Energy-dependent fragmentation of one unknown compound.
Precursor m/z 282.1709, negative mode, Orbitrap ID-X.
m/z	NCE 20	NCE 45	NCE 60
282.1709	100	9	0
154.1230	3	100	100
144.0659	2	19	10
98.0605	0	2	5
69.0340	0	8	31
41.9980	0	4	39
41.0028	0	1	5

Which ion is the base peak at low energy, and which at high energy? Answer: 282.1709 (C15H24NO4-) and 154.1230 (C9H16NO-), respectively.
1. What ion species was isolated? [M-H]-
2. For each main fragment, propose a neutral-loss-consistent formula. 154.1230 C9H16NO-, 144.0659 C6H10NO3-, 69.0340 C4H5O-, 41.9980 CNO-
3. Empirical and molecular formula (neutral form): C15H25NO4
4. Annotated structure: O=C(CC1CCCCCC1)N1CCC(O)(C(=O)O)CC1
5. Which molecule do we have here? 1-(2-cycloheptylacetyl)-4-hydroxypiperidine-4-carboxylic acid
